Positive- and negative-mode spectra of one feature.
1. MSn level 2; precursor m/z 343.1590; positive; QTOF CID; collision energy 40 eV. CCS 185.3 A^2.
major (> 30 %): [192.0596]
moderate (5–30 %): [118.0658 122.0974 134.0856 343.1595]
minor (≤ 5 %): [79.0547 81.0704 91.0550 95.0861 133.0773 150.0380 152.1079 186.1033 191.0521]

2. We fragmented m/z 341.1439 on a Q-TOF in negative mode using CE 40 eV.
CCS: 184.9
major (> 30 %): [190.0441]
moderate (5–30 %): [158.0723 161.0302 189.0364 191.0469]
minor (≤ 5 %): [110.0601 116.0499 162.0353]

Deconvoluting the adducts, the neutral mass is 342.1517 from 343.1590 as [M+H]+, 342.1512 from 341.1439 as [M-H]-.
FORMULA	C18H22N4OS
FRAGMENTS	from the [M+H]+ precursor, 192.0596 C9H10N3S+, 122.0974 C8H12N+, 118.0658 C8H8N+
SMILES	Cc1ccc(-c2nnc(SCCCC3(C#N)CCOCC3)[nH]2)cc1
